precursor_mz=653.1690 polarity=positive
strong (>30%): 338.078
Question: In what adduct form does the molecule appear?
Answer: [2M+Na]+
Question: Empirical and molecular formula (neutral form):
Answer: C15H14ClN5O
Question: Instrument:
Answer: Bruker timsTOF Pro 2
Question: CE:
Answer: 40 eV
Question: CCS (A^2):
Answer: 240.9
